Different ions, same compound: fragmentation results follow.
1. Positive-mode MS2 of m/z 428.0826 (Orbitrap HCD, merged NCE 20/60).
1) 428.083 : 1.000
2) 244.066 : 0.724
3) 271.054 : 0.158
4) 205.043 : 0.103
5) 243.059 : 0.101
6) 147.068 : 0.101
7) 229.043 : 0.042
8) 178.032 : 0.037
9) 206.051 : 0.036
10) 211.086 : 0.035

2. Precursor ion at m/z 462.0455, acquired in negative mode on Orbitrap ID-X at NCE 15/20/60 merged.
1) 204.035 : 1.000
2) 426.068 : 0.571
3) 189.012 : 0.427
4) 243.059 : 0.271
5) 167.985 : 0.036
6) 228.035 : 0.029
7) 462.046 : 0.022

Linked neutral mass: 427.0753 from 428.0826 as [M+H]+, 427.0761 from 462.0455 as [M+Cl]-
{"formula": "C21H18ClN3O3S", "fragments": "from the [M+H]+ precursor, 271.054 C14H11N2O2S+; 243.059 C13H11N2OS+; 229.043 C12H9N2OS+", "smiles": "COc1ccc(-c2cn3c(CC(=O)Nc4ccc(OC)c(Cl)c4)csc3n2)cc1", "name": "N-(3-chloro-4-methoxyphenyl)-2-[6-(4-methoxyphenyl)imidazo[2,1-b][1,3]thiazol-3-yl]acetamide"}
